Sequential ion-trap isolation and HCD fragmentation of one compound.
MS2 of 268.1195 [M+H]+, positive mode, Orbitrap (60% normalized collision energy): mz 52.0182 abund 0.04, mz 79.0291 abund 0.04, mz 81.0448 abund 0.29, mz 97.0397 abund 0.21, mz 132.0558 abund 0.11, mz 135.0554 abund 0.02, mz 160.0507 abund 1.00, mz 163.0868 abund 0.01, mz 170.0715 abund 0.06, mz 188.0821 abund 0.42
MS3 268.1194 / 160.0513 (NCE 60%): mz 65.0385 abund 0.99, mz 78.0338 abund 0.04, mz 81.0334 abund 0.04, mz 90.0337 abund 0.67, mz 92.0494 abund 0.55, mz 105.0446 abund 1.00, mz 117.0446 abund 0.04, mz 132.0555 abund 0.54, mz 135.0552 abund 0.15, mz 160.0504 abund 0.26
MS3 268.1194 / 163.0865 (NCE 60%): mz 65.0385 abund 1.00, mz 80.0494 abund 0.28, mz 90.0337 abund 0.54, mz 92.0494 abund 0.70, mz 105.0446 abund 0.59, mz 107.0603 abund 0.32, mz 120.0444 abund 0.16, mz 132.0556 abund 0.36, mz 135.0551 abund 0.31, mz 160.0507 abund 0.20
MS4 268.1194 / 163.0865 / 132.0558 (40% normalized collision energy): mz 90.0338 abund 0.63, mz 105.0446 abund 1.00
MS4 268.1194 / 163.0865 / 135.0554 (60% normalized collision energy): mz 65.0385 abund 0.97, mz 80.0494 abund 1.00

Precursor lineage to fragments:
C14H14N5O+, minus C6H8N2 gives C8H6N3O+
1. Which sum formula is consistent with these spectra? C14H13N5O
2. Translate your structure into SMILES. CCn1c(NC(=O)c2cnccn2)nc2ccccc21
